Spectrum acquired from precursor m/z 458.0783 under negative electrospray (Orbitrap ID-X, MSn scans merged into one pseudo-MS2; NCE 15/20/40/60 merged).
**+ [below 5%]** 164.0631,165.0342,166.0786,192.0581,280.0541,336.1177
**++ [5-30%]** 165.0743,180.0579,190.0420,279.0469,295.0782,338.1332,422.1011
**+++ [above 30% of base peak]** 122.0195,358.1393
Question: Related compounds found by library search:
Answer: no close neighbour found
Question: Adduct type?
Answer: [M+Cl]-
Question: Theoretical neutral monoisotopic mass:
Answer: 423.1087
Question: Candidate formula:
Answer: C19H22FN3O3S2
Question: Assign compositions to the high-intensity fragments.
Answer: 422.1011 C19H21FN3O3S2-, 358.1393 C19H21FN3OS-, 165.0743 C10H13S-
Question: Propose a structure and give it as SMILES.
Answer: CC(C)Sc1ccc(CC(=O)Nc2cc3c(cc2F)N(C)S(=O)(=O)N3C)cc1
